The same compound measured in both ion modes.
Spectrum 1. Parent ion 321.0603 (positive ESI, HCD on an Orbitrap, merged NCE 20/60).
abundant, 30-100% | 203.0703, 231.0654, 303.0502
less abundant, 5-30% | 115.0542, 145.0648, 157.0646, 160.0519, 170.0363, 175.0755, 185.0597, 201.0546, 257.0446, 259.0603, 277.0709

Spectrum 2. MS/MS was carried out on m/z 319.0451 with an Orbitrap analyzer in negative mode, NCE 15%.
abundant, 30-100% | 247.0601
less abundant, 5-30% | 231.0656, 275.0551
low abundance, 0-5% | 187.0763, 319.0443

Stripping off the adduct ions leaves 320.0530 from 321.0603 as [M+H]+, 320.0524 from 319.0451 as [M-H]-.
FORMULA: C15H12O8
FRAGMENTS: from the [M+H]+ precursor, 303.0502 C15H11O7+; 257.0446 C14H9O5+; 231.0654 C13H11O4+; 203.0703 C12H11O3+; 201.0546 C12H9O3+
CLASS: Benzenoids > Benzene and substituted derivatives > Benzoic acids and derivatives
SMILES: COc1cc(O)c(C(=O)O)c(-c2c(C)cc(C(=O)O)oc2=O)c1
NAME: alternarian acid
MAIN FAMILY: Pleosporaceae
